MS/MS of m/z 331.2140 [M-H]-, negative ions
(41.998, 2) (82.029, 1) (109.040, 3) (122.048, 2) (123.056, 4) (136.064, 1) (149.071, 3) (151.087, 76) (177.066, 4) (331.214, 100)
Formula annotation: C18H28N4O2. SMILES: Cc1nc(C(C)C)[nH]c(=O)c1C(=O)NC1C2CCCC1CC(N)C2. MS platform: Orbitrap ID-X. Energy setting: NCE 20/60 merged.
